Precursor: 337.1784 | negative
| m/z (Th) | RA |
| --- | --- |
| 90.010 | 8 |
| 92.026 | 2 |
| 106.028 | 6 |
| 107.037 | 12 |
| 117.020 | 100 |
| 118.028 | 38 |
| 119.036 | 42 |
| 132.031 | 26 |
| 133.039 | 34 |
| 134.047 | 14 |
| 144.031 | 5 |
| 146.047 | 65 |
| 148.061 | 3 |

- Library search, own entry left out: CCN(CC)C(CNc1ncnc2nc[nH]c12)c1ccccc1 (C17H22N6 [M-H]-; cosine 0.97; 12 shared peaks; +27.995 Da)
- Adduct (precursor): [M-H]-
- What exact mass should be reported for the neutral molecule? 338.1855
- Formula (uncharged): C18H22N6O
- Identify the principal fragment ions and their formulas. 146.047 C6H4N5-; 134.047 C5H4N5-; 132.031 C5H2N5-; 119.036 C5H3N4-; 117.020 C5HN4-
- Which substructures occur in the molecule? methoxy, tertiary amine, benzene ring, pyrrolidine, imidazole, pyrimidine
- Structure, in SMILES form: COc1ccccc1C(CNc1ncnc2nc[nH]c12)N1CCCC1
- Instrument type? Bruker timsTOF Pro 2
- CE: 60 eV
- CCS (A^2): 183.1
